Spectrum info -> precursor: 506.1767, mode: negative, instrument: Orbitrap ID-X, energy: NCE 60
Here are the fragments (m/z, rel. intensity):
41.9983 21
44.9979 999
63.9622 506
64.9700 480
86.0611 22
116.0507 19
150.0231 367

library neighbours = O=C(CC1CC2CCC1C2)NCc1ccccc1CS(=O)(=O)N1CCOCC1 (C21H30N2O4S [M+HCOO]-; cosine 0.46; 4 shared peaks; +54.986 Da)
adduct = [M+HCOO]-
formula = C23H28FN3O4S
diagnostic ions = 41.9983 = cyanate
smiles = O=C(NCc1ccccc1CS(=O)(=O)N1CCOCC1)N1CCCC1c1ccc(F)cc1
